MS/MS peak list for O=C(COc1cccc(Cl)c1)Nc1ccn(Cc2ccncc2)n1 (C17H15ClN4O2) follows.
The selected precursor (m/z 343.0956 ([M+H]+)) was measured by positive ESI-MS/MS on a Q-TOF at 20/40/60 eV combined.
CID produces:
Strong (>30%): 343.097 | Medium (5-30%): 92.050 93.058 111.000 141.011 158.072 173.084 174.091 187.098 215.093 325.085 | Weak (<5%): 80.050 96.056 108.057 131.061 264.054
CCS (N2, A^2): 179.5
